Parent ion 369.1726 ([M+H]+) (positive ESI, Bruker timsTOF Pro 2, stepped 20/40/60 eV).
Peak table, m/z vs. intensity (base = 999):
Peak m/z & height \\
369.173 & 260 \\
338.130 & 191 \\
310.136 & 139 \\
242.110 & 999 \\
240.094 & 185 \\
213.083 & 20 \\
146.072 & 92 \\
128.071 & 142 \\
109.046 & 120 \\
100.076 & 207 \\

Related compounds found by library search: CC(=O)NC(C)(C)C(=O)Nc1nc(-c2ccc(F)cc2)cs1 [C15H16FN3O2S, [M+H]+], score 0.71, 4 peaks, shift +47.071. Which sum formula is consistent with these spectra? C20H21FN4O2. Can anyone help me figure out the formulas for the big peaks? 338.130 C19H17FN3O2+; 242.110 C14H13FN3+; 100.076 C5H10NO+. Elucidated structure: CNC(=O)CCCC(=O)Nc1ccc2[nH]c(Cc3ccc(F)cc3)nc2c1. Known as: N'-{2-[(4-fluorophenyl)methyl]-1H-1,3-benzodiazol-5-yl}-N-methylpentanediamide.
